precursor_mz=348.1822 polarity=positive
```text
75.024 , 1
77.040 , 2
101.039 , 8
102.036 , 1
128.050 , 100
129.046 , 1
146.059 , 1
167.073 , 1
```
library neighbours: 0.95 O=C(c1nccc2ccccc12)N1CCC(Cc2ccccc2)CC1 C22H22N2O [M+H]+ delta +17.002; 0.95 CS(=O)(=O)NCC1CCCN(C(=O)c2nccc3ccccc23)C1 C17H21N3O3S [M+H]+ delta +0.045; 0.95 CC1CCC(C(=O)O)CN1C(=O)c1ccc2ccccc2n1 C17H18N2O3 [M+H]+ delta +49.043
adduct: [M+H]+
formula: C20H21N5O
fragments: 128.050 C9H6N+
smiles: c1(C2CCN(C(=O)c3ccc4ccccc4n3)CC2)nncn1C1CC1
instrument: Bruker timsTOF Pro 2
collision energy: 60 eV
ccs: 256.5
